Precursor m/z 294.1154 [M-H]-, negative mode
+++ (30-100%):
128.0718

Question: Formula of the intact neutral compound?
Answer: C15H18FNO4
Question: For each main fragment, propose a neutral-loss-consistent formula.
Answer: 128.0718 C6H10NO2-
Question: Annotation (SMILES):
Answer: COc1ccc(CC(=O)NC2(C(=O)O)CCCC2)cc1F
Question: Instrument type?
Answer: Bruker timsTOF Pro 2
Question: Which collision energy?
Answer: 40 eV
Question: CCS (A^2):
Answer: 174.9
